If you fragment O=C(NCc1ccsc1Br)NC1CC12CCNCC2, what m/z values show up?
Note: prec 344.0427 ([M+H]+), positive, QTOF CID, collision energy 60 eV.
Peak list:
MAJOR, above 30% of base peak: 174.922 [C5H4BrS+],110.097 [C7H12N+] | MODERATE, 5-30%: 96.004 [C5H4S+],82.066 [C5H8N+],81.071 [C6H9+],95.074 [C6H9N+],94.066 [C6H8N+],77.039 [C6H5+],91.055 [C7H7+],79.055 [C6H7+],80.050 [C5H6N+],68.050 [C4H6N+],94.995 [C5H3S+],93.071 [C7H9+],98.098 [C6H12N+]
